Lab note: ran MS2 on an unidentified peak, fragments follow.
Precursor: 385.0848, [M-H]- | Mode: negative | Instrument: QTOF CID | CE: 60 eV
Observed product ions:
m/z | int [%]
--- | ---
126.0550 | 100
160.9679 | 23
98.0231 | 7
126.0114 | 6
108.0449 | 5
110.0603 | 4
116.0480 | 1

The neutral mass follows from [M-H]- as 385.0848 + 1.0073 = 386.0921 Da.
Elemental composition C16H20Cl2N4O3 (+2.2 ppm, RDBE 8), picked from 182 formulas within 10 ppm.
Product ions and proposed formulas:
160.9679 C5H3Cl2N2-, loss of C11H16N2O3
126.0550 C6H8NO2-, loss of C10H11Cl2N3O
110.0603 C6H8NO-, loss of C10H11Cl2N3O2
108.0449 C6H6NO-, loss of C10H13Cl2N3O2
98.0231 C4H4NO2-, loss of C12H15Cl2N3O
Possible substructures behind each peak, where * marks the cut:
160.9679 *N(*)c1ncc(Cl)cc1Cl
126.0550 *CN1CCCC1C(=O)O
Name: (2R)-1-{2-[4-(3,5-dichloropyridin-2-yl)piperazin-1-yl]-2-oxoethyl}pyrrolidine-2-carboxylic acid; Formula: C16H20Cl2N4O3; SMILES: O=C(O)C1CCCN1CC(=O)N1CCN(c2ncc(Cl)cc2Cl)CC1
